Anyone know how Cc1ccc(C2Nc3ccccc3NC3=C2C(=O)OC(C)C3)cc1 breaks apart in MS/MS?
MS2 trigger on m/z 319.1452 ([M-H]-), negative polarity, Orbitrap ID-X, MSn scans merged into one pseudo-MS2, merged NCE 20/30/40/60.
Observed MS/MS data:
# High, above 30% of base peak
117.071 / 133.041 [C7H5N2O-] / 157.077 [C10H9N2-] / 233.108 [C16H13N2-] / 275.119 [C18H15N2O-] / 319.145 [C20H19N2O2-]
# Mid, 5-30%
41.998 / 117.046 [C7H5N2-] / 130.054 [C8H6N2-] / 131.061 [C8H7N2-] / 132.033 [C7H4N2O-] / 141.071 [C11H9-] / 156.069 [C10H8N2-] / 161.061 / 231.092 [C16H11N2-] / 257.108 [C18H13N2-] / 260.095 [C17H12N2O-] / 275.154 [C19H19N2-]
# Low, below 5%
115.055 [C9H7-] / 230.097 [C17H12N-]
